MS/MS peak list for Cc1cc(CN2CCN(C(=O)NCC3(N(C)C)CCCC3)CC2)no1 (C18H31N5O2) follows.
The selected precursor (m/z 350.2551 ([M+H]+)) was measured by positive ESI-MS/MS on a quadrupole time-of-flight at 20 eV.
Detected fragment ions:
peak_mz	Abundance [%]
169.1340	100
350.2556	57
182.1292	47
305.1978	14
Ion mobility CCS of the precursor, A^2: 187.8
